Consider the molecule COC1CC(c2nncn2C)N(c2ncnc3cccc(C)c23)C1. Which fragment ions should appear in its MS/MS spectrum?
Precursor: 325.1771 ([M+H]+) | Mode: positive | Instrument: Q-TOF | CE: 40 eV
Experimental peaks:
# BIG PEAKS
172.087 [C10H10N3+], 184.087 [C11H10N3+], 210.103 [C13H12N3+], 216.114 [C12H14N3O+], 242.129 [C14H16N3O+]
# MID-SIZE PEAKS
110.072 [C5H8N3+], 134.072 [C7H8N3+], 143.061 [C9H7N2+], 158.072 [C9H8N3+], 166.098 [C8H12N3O+], 170.072 [C10H8N3+], 174.079, 189.103, 198.102 [C12H12N3+], 200.082 [C11H10N3O+], 201.090
